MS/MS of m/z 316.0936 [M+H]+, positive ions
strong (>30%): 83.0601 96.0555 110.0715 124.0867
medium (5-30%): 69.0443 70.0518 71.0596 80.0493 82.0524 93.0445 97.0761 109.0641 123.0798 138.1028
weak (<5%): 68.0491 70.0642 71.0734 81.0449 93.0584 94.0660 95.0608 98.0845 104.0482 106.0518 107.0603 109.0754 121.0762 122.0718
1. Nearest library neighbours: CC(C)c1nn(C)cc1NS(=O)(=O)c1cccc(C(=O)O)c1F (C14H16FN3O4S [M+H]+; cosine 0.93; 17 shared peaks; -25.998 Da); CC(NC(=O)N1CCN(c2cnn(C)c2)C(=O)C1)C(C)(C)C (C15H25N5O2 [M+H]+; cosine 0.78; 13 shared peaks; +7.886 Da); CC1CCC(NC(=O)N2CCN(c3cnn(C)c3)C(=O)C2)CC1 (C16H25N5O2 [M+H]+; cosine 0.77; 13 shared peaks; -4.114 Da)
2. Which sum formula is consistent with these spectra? C13H15F2N3O2S
3. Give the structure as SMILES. CC(C)c1nn(C)cc1NS(=O)(=O)c1ccc(F)cc1F
4. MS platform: Bruker timsTOF Pro 2
5. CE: 60 eV
6. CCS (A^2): 169.7
